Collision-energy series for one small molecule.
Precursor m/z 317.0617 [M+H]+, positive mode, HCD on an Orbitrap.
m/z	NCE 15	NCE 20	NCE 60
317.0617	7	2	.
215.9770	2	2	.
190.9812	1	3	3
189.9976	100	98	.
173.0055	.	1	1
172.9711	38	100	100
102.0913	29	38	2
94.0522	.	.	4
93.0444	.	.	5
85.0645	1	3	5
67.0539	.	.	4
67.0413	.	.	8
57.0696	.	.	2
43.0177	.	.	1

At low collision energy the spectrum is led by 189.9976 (C5H9BrN3+); at high energy, 172.9711 (C5H6BrN2+) takes over.
{"fragments": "189.9976 C5H9BrN3+; 172.9711 C5H6BrN2+; 102.0913 C5H12NO+", "formula": "C11H17BrN4O2", "smiles": "Cn1cc(Br)c(CNC(=O)NC2CCCOC2)n1"}
